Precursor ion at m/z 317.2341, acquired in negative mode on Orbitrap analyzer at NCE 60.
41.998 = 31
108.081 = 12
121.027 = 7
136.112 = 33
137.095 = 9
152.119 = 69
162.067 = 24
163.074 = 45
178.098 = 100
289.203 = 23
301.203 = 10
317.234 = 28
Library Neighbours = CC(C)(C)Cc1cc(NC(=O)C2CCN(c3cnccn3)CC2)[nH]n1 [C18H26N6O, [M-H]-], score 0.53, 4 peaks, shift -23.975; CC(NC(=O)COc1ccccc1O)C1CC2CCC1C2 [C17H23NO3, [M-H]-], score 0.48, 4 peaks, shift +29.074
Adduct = [M-H]-
Formula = C18H30N4O
Precursor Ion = C18H29N4O-
Fragments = 289.203 C16H25N4O-, 178.098 C9H12N3O-, 163.074 C8H9N3O-, 162.067 C8H8N3O-, 152.119 C8H14N3-, 136.112 C9H14N-, 108.081 C7H10N-, 41.998 CNO-
Smiles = CC1CCN(C(=O)Nc2cc(C(C)(C)C)nn2C)CC12CCC2
